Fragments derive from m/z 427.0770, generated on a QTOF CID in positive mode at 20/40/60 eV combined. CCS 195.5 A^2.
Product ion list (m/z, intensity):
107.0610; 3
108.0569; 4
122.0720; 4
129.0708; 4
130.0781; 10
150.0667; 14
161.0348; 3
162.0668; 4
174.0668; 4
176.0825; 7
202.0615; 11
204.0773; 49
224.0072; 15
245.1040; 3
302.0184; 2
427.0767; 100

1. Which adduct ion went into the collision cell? [M+H]+
2. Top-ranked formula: C20H19BrN4O2
3. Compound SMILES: c1nn(C)cc1-n1cc(C(=O)N2Cc3cc(Br)ccc3CC2C)ccc1=O
